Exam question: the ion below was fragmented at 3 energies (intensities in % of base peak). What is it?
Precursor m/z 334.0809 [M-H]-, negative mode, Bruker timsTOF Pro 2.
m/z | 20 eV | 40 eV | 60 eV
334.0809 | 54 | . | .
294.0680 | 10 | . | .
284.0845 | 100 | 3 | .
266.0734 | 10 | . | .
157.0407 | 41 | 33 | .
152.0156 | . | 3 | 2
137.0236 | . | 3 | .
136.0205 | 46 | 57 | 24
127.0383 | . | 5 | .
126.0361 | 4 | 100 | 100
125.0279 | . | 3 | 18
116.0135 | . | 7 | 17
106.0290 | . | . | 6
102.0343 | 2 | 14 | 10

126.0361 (C6H5FNO-) becomes the base peak at high energy, while 284.0845 (C15H11FN3O2-) holds that role at low energy.
1. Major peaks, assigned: 294.0680 C16H9FN3O2-, 284.0845 C15H11FN3O2-, 157.0407 C9H5N2O-, 136.0205 C7H3FNO-, 126.0361 C6H5FNO-, 125.0279 C6H4FNO-, 116.0135 C7H2NO-, 102.0343 C7H4N-
2. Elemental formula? C16H12F3N3O2
3. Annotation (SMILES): c1(OC(F)F)cc(F)ccc1NC(=O)CNc1ccc(C#N)cc1
